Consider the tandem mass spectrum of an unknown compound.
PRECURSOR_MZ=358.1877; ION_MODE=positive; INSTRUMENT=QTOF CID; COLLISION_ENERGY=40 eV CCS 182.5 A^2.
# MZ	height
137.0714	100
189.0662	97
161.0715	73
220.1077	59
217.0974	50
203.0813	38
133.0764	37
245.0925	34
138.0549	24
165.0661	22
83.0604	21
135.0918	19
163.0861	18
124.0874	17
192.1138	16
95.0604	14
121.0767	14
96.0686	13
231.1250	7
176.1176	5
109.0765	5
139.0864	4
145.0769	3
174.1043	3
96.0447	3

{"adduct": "[M+H]+", "formula": "C18H23N5O3", "groups": "amide; lactam; methoxy; pyridine; imidazole", "smiles": "COc1ccc(N(C)C(=O)C2CCC(=O)N(C)C2c2nccn2C)cn1"}
